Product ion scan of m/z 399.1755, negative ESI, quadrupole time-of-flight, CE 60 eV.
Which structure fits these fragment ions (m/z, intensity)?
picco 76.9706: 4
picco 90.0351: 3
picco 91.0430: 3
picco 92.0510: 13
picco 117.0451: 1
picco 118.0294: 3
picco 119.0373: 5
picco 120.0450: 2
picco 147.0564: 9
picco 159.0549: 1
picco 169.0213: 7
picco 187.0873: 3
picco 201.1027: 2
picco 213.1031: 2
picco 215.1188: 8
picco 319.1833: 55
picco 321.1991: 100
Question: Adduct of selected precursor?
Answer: [M-H]-
Question: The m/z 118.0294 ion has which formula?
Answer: C7H4NO-
Question: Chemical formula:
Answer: C22H28N2O3S
Question: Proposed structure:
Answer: Cc1ccc(CCC2CCN(C(=O)c3ccc(NS(C)(=O)=O)cc3)CC2)cc1
